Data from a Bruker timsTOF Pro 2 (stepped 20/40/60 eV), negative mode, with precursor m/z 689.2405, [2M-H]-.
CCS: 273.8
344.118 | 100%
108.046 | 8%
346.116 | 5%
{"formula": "C18H20ClN3O2", "fragments": "108.046 C6H6NO-", "rdbe": "10", "smiles": "Clc1ccc(N2CCC(CNC(=O)c3c[nH]c(=O)cc3C)C2)cc1"}
